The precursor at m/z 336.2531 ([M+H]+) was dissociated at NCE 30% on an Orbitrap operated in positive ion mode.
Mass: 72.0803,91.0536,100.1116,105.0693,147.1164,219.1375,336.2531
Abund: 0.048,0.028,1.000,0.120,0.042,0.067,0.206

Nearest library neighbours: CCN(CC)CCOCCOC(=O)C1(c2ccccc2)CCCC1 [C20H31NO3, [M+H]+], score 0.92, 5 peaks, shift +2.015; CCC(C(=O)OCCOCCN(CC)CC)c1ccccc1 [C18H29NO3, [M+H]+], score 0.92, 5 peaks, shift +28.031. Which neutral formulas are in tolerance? C18H35F2NS (0.0 ppm), C20H33NO3 (-0.7 ppm), C15H34ClN5O (+1.9 ppm), C13H30FN7O2 (+3.9 ppm), C17H34FNO4 (-4.1 ppm); 7 CHNOPSFCl formulas within 5 ppm. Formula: C20H33NO3. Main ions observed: 219.1375 C14H19O2+, 147.1164 C11H15+, 100.1116 C6H14N+, 72.0803 C4H10N+. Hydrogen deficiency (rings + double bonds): 5. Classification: Benzenoids > Benzene and substituted derivatives > Phenylpropanes. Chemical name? Oxeladin. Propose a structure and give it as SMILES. CCN(CC)CCOCCOC(=O)C(CC)(CC)c1ccccc1.
